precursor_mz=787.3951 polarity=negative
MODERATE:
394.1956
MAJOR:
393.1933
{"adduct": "[2M-H]-", "formula": "C22H26N4O3", "fragments": "393.1933 C22H25N4O3-", "instrument": "Bruker timsTOF Pro 2", "collision_energy": "stepped 20/40/60 eV", "ccs": "280.6"}
